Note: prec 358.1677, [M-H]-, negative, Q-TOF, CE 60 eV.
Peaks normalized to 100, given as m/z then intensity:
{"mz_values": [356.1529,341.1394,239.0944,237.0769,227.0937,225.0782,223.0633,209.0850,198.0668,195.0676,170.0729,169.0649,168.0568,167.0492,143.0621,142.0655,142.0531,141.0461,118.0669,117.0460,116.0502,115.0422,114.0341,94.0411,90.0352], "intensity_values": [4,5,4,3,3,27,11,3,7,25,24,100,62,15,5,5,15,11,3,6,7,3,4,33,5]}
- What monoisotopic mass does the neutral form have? 359.1746
- Which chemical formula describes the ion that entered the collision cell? C21H20N5O-
- What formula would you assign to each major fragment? 225.0782 C12H9N4O-, 223.0633 C12H7N4O-, 195.0676 C11H7N4-, 170.0729 C10H8N3-, 168.0568 C10H6N3-, 142.0531 C9H6N2-, 141.0461 C9H5N2-, 94.0411 C4H4N3-
- What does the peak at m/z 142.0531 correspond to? C9H6N2-
- If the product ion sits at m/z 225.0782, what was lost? C9H11N
- Formula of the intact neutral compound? C21H21N5O
- Count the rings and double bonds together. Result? 14
- Substructure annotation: amide; primary amine; aniline nitrogen; benzene ring; pyrrolidine
- Translate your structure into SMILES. c1(C(=O)N2CC(N)C(c3ccccc3)C2)cccc(Nc2cnccn2)c1
